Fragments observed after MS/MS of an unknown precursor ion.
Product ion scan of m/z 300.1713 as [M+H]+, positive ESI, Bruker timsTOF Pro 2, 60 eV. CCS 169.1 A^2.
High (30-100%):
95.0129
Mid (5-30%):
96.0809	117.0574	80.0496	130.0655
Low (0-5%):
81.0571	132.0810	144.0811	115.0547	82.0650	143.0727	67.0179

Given [M+H]+, one obtains M = 300.1713 - 1.0073 = 299.1640 Da.
My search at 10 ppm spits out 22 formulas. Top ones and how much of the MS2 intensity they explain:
C14H22FN3O3 -1.7 ppm, 94%
C17H21N3O2 +2.2 ppm, 100%
C12H22ClN7 +5.0 ppm, 94%
C10H18FN9O +7.3 ppm, 100%
Tie-break: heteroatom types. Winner C17H21N3O2 (+2.2 ppm, RDBE 9); runner-up C10H18FN9O needs more element kinds.
Peak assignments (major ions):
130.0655 C9H8N+, loss of C8H14N2O2
117.0574 C8H7N+, loss of C9H15N2O2
96.0809 C6H10N+, loss of C11H12N2O2
95.0129 C5H3O2+, loss of C12H19N3
81.0571 C5H7N+, loss of C12H15N2O2
80.0496 C5H6N+, loss of C12H16N2O2
Final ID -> CN(CC1CCN(C)C1c1cccnc1)C(=O)c1ccoc1 | C17H21N3O2
